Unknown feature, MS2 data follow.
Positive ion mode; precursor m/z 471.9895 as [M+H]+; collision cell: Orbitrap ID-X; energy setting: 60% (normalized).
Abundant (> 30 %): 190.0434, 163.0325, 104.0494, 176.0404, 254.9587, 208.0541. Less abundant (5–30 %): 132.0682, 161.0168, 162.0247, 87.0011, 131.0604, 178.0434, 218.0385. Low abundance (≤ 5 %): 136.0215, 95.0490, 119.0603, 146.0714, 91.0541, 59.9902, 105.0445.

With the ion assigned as [M+H]+, the free molecule has mass 471.9895 - 1.0073 = 470.9822.
Elemental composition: C19H14BrN5OS2, -0.2 ppm, RDBE 15.
Breaking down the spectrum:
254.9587 C9H8BrN2S+, loss of C10H7N3OS
190.0434 C9H8N3S+, loss of C10H7BrN2OS
178.0434 C8H8N3S+, loss of C11H7BrN2OS
176.0404 C9H8N2S+, loss of C10H7BrN3OS
161.0168 C8H5N2S+, loss of C11H10BrN3OS
Everything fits N-[4-(4-bromophenyl)-1,3-thiazol-2-yl]-2-[(1-phenyl-1H-1,2,4-triazol-3-yl)sulfanyl]acetamide, C19H14BrN5OS2, SMILES n1c(SCC(=O)Nc2nc(-c3ccc(Br)cc3)cs2)ncn1-c1ccccc1.
